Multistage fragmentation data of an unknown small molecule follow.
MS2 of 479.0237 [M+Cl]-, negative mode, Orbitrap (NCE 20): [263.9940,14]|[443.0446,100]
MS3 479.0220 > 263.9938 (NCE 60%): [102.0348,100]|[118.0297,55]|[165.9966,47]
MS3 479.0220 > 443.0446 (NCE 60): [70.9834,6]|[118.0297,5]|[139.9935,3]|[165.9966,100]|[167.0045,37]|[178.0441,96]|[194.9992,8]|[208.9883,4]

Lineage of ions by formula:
C17H15ClF3N4O3S2- -(ClH)-> C17H14F3N4O3S2-
Elemental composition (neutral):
C17H15F3N4O3S2
Resolved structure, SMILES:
Cc1nnc2sc(C(=O)NCc3ccc(S(=O)(=O)C(F)(F)F)cc3)c(N)c2c1C
